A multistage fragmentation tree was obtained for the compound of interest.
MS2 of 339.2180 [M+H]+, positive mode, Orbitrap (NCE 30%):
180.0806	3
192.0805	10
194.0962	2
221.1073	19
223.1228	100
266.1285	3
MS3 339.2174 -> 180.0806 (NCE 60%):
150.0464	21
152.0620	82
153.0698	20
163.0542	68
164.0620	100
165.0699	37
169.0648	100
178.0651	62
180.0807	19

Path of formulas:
C20H27N4O+ -(C7H17N3O)-> C13H10N+
1. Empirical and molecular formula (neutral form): C20H26N4O
2. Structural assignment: CCN(CC)C(=O)NC1C=C2c3cccc4[nH]cc(c34)CC2N(C)C1
3. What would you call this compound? Lisuride
